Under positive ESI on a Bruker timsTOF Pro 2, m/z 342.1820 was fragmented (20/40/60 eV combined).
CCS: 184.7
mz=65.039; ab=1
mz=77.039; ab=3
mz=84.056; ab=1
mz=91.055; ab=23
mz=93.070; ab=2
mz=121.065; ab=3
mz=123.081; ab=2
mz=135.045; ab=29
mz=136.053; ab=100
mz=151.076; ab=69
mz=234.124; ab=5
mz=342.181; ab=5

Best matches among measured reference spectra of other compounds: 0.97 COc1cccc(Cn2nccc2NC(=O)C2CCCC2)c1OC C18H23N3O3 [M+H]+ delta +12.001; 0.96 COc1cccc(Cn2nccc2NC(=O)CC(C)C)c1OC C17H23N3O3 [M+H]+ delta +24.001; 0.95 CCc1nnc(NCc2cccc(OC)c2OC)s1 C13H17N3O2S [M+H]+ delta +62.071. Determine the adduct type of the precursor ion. [M+H]+. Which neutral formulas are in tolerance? C11H25ClFN7O2 (+1.4 ppm), C19H23N3O3 (+2.3 ppm), C13H25F2N3O5 (-4.4 ppm), C14H21F2N7O (-8.3 ppm); 41 CHNOPSFCl formulas within 10 ppm. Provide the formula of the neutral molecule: C19H23N3O3. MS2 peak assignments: 234.124 C12H16N3O2+; 151.076 C9H11O2+; 135.045 C8H7O2+; 91.055 C7H7+. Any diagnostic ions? 91.055 = benzyl/tropylium; 77.039 = phenyl. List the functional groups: amide; methoxy; benzene ring; pyrazole. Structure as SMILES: C1=CC(CC(=O)Nc2ccnn2Cc2cccc(OC)c2OC)CC1.
